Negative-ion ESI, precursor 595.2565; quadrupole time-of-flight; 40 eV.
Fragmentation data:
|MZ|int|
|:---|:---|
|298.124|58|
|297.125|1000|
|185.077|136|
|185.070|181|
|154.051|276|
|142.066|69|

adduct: [2M-H]-
neutral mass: 298.1317
formula: C17H18N2O3
groups: carboxylic acid; amide; benzene ring
smiles: O=C(NC1CCCC1C(=O)O)c1ccc(-c2ccccc2)[nH]1
name: rac-(1R,2S)-2-(5-phenyl-1H-pyrrole-2-amido)cyclopentane-1-carboxylic acid
